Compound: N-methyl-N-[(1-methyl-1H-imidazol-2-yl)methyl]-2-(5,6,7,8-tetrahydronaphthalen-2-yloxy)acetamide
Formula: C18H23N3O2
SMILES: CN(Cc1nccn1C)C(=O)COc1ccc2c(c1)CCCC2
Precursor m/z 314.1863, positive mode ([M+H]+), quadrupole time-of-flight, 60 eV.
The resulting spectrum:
{"peak_list": {"83.0606": [3, "C4H7N2+"],"91.0548": [9, "C7H7+"],"95.0610": [100, "C5H7N2+"],"116.0626": [2, "C9H8+"],"123.0559": [5, "C6H7N2O+"],"124.0873": [3, "C6H10N3+"],"131.0856": [3, "C10H11+"]}}
